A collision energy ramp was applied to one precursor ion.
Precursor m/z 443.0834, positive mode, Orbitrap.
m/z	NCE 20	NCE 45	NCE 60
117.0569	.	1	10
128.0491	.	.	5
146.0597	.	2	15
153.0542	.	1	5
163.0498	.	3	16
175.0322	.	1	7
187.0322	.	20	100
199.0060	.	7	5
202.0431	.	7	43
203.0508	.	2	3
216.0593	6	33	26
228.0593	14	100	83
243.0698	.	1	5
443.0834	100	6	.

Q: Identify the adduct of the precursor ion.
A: [M+H]+
Q: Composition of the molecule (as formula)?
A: C20H18N4O4S2
Q: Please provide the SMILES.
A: c12ccc(S(=O)(=O)NCc3c(-c4ccccc4)nc4sc(C)nn34)cc1OCCO2
Q: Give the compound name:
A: N-({2-METHYL-6-PHENYLIMIDAZO[2,1-B][1,3,4]THIADIAZOL-5-YL}METHYL)-2,3-DIHYDRO-1,4-BENZODIOXINE-6-SULFONAMIDE
